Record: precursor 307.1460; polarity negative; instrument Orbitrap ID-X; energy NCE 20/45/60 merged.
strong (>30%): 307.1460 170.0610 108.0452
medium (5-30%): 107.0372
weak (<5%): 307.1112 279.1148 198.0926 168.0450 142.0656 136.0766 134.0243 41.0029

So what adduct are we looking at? [M-H]-. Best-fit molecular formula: C19H20N2O2. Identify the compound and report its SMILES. CCOc1ccccc1NC(=O)CCc1cccc2[nH]ccc12. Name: N-(2-ETHOXYPHENYL)-3-(1H-INDOL-4-YL)PROPANAMIDE.
